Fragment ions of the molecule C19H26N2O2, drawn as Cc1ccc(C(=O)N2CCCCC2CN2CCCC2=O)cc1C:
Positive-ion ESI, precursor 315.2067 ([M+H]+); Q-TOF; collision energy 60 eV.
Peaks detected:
mass/charge      I(rel)
   105.0702         100
   133.0654          36
    79.0543          32
   165.1394          28
    77.0387          27
   103.0546          22
   109.0765           4
